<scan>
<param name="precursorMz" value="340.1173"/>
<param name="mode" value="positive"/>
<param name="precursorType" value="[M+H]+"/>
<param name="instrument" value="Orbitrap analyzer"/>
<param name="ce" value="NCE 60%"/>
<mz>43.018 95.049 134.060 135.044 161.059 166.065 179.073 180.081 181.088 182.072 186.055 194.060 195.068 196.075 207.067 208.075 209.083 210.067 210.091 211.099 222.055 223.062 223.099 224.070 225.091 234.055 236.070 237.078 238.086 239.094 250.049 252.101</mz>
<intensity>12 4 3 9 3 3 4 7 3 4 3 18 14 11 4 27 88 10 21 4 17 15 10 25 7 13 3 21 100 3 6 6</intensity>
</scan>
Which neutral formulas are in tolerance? C7H17F4N7O2S (-0.1 ppm), C12H20ClF2N5S (+1.2 ppm), C19H17NO5 (-1.9 ppm); 35 CHNOPSFCl formulas within 5 ppm. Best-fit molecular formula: C19H17NO5. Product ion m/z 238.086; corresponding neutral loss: C4H6O3. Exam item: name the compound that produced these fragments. mofezolac. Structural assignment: COc1ccc(-c2noc(CC(=O)O)c2-c2ccc(OC)cc2)cc1.
